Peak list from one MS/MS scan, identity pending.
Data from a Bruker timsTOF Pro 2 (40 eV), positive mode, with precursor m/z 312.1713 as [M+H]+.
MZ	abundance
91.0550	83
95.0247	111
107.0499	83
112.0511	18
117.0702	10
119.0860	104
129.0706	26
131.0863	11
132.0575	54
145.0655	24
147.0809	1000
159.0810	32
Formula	C18H21N3O2
Smiles	O=C(NC1CCc2cc(O)ccc2C1)c1ccnn1C1CCC1
